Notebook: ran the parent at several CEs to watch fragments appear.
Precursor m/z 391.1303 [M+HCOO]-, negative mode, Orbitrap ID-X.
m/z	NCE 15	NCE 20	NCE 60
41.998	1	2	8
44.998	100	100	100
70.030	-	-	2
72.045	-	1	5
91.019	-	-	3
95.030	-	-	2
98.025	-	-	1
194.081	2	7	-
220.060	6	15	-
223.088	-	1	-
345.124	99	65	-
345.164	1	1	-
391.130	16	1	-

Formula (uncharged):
C18H19FN2O4
Putative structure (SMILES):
CC(O)(CNC(=O)NCc1ccc(F)cc1)c1ccc2c(c1)OCO2
